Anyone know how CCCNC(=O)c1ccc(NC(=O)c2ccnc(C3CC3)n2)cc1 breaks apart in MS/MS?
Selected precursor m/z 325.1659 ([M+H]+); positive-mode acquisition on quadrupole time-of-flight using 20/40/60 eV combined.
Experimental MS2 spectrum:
#MZ | height | Annotation
90.0340 | 10 | C6H4N+
92.0496 | 9 | C6H6N+
119.0607 | 51 | C7H7N2+
121.0764 | 11 | C7H9N2+
146.0242 | 49 | C8H4NO2+
205.0973 | 14 | C11H13N2O2+
266.0931 | 40 | C15H12N3O2+
325.1671 | 100 | C18H21N4O2+
CCS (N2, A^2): 190.2
